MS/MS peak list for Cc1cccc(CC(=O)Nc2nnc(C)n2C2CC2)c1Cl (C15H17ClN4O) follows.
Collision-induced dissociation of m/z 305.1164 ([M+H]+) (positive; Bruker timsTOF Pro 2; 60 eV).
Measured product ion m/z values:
strong (>30%): 103.0546 139.0315
medium (5-30%): 77.0390 98.0590 99.0667 139.0984
weak (<5%): 82.0402 97.0513 102.0467 111.0670
CCS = 164.2
